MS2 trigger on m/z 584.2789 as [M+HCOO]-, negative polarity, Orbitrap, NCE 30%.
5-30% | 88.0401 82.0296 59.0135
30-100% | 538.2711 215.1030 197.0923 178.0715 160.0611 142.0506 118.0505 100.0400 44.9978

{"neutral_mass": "539.2803", "candidate_formulas": "C21H41N5O11 (+0.8 ppm), C30H44ClF2NOS (+1.3 ppm), C26H34F5N7 (+2.1 ppm), C24H44Cl2F5N3 (-4.7 ppm), C20H42N7O8P (-4.7 ppm); 119 CHNOPSFCl formulas within 5 ppm", "formula": "C21H41N5O11", "fragments": "215.1030 C9H15N2O4-; 178.0715 C6H12NO5-; 160.0611 C6H10NO4-", "diagnostic_ions": "59.0135 = acetate or sugar cross-ring ion", "np_class": "Carbohydrates / Polyols", "groups": "alcohol; primary amine; secondary amine", "smiles": "C1C(N)C(OC2C(N)CC(N)C(O)C2O)OC2C1OC(OC1OC(CO)C(N)C(O)C1O)C(NC)C2O", "name": "apramycin"}
